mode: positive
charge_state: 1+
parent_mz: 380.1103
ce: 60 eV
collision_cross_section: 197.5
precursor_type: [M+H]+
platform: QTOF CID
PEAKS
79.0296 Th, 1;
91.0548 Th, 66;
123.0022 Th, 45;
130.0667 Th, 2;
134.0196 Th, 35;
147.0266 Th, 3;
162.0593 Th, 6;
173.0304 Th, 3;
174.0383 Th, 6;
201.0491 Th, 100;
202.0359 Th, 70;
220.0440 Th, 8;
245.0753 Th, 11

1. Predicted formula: C17H21N3O3S2
2. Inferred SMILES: O=C(NCCN1CCS(=O)(=O)CC1)c1csc(Cc2ccccc2)n1
